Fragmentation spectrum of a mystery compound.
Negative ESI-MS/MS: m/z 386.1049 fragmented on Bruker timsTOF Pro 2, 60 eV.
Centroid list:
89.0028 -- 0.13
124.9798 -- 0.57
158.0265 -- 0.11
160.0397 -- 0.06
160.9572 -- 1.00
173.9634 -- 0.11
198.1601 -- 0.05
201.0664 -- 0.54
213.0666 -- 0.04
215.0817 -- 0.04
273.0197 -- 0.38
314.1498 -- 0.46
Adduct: [M-H]-
Formula: C17H23Cl2N3O3
Groups: amide, phenol, tertiary amine, benzene ring, piperazine, aryl chloride
Smiles: CCC(C)NC(=O)CN1CCN(C(=O)c2c(O)cc(Cl)cc2Cl)CC1
